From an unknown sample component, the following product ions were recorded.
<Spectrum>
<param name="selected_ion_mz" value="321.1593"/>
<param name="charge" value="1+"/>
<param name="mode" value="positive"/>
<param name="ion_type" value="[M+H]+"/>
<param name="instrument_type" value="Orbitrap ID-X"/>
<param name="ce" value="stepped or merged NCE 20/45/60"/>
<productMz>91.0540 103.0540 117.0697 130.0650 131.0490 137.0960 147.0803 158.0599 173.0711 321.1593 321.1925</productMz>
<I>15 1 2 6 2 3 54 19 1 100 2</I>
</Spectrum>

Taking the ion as [M+H]+, the neutral mass is 321.1593 - 1.0073 = 320.1520 Da.
18 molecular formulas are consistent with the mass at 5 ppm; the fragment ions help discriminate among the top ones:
C20H20N2O2 -1.4 ppm, 100%
C13H17FN8O +3.4 ppm, 100%
C17H21FN2O3 -5.0 ppm, 100%
Equal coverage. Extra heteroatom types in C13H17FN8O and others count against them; C20H20N2O2 stands (-1.4 ppm, RDBE 12).
Annotated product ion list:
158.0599 C10H8NO+, loss of C10H13NO
147.0803 C10H11O+, loss of C10H10N2O
130.0650 C9H8N+, loss of C11H13NO2
91.0540 C7H7+, loss of C13H14N2O2; benzyl/tropylium
Observed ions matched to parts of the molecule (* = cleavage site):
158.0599 *Cc1ccc(-c2ccoc2)nc1
147.0803 *C(=O)c1ccc(CCC)cc1
91.0540 *Cc1ccc(*)cc1
Structure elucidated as N(Cc1ccc(-c2ccoc2)nc1)C(=O)c1ccc(CCC)cc1; its formula is C20H20N2O2.
